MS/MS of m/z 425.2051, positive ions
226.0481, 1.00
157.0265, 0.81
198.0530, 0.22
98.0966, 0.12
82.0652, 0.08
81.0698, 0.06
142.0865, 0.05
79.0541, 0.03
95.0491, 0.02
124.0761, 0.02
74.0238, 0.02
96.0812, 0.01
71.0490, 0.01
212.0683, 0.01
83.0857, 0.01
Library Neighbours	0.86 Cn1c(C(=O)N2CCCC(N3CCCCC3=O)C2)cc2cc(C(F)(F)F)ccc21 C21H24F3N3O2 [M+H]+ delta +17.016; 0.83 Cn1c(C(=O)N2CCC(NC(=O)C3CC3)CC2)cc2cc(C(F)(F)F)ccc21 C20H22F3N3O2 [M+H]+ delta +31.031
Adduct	[M+H]+
Neutral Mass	424.1974
Candidate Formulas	C22H27F3N2O3 (+1.1 ppm), C12H28F4N8O2S (-3.3 ppm), C11H31Cl2FN10O2 (-3.4 ppm), C18H34Cl2N4O3 (-7.0 ppm), C21H35ClF2O2S (-8.5 ppm); 131 CHNOPSFCl formulas within 10 ppm
Formula	C22H27F3N2O3
Precursor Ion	C22H28F3N2O3+
Smiles	Cn1c(C(=O)N2CCC(C)(C(=O)OC(C)(C)C)CC2)cc2cc(C(F)(F)F)ccc21
Instrument	Bruker timsTOF Pro 2
Collision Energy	60 eV
Ccs	207.4
